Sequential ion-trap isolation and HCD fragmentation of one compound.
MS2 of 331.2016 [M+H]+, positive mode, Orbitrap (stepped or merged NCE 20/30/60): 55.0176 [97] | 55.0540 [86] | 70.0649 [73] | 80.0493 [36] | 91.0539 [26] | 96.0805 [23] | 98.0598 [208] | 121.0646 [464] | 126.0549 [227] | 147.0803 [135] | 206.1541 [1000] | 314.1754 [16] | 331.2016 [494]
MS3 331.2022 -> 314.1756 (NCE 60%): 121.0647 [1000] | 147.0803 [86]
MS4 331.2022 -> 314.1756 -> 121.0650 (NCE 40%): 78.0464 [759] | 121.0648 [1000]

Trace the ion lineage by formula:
C19H27N2O3+ -(H3N)-> C19H24NO3+ -(C11H15NO2)-> C8H9O+
Elemental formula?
C19H26N2O3
Which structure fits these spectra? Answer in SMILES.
COc1ccc(CC2CCCN(C(=O)C3CCNC(=O)C3)C2)cc1
